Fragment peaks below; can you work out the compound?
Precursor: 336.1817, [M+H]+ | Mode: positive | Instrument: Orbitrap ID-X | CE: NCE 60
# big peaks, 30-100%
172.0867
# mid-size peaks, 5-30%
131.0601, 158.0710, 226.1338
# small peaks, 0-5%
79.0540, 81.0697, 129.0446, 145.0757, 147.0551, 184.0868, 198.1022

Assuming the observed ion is [M+H]+, M is 336.1817 - 1.0073 = 335.1744 Da.
Formula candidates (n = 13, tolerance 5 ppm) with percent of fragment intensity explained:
C11H22F5N5O -0.1 ppm, 11%
C19H21N5O -0.6 ppm, 100%
C11H25N7O3S +1.4 ppm, 12%
C11H23ClFN9 -1.4 ppm, 15%
C16H22FN5O2 -4.0 ppm, 100%
Fragment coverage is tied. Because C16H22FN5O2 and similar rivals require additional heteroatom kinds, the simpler C19H21N5O is chosen (-0.6 ppm; RDBE 12).
Assigned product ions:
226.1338 C14H16N3+, loss of C5H6N2O
198.1022 C12H12N3+, loss of C7H10N2O
172.0867 C10H10N3+, loss of C9H12N2O
158.0710 C9H8N3+, loss of C10H14N2O
147.0551 C8H7N2O+, loss of C11H15N3
131.0601 C8H7N2+, loss of C11H15N3O
81.0697 C6H9+, loss of C13H13N5O
Structural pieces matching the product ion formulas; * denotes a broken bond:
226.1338 *CC1CCCN(c2cnc3ccccc3n2)C1
198.1022 *CCCN(C*)c1cnc2ccccc2n1
131.0601 *c1cnc2ccccc2n1
Output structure Cc1cnc(OCC2CCCN(c3cnc4ccccc4n3)C2)nc1, formula C19H21N5O.
